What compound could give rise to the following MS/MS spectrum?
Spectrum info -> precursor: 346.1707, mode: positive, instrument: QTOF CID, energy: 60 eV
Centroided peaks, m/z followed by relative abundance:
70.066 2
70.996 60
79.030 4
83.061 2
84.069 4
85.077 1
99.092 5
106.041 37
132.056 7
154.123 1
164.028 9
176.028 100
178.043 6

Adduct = [M+H]+
Formula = C17H23N5OS
Smiles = CC(C)CC(=O)N1CCN(Cc2csc(-c3ncccn3)n2)CC1
